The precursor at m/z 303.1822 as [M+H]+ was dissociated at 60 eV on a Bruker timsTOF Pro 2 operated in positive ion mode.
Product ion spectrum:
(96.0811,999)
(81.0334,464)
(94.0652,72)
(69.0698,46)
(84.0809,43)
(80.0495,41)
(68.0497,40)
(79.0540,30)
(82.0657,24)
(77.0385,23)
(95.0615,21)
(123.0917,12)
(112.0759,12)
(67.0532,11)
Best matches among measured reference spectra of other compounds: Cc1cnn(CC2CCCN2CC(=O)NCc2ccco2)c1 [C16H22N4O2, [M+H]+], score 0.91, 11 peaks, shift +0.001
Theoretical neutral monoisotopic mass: 302.1743
Possible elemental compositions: C16H22N4O2 (+2.1 ppm), C10H24F2N4O4 (-5.4 ppm), C9H19FN10O (+7.2 ppm); 16 CHNOPSFCl formulas within 10 ppm
Which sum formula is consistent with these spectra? C16H22N4O2
Which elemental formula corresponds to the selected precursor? C16H23N4O2+
Major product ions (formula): 96.0811 C6H10N+; 94.0652 C6H8N+; 81.0334 C5H5O+
Annotation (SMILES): c1ccn(CC2CCCN2CC(=O)N(C)Cc2ccco2)n1
